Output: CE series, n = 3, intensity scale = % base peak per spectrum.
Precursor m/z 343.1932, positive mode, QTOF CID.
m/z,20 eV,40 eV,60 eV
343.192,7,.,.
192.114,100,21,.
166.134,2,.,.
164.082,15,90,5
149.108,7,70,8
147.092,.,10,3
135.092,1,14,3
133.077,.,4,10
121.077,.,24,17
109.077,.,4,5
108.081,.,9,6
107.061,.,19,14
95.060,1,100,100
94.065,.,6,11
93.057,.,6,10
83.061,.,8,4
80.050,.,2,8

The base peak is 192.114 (C10H14N3O+) when the collision energy is low and 95.060 (C5H7N2+) when it is high.
Ion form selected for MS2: [M+H]+
Major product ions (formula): 192.114 C10H14N3O+; 164.082 C8H10N3O+; 147.092 C9H11N2+; 135.092 C8H11N2+; 121.077 C7H9N2+; 107.061 C6H7N2+; 95.060 C5H7N2+; 94.065 C6H8N+
Chemical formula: C19H23FN4O
SMILES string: Cc1n[nH]cc1C1CCN(C(=O)NC2CC2c2cccc(F)c2)CC1
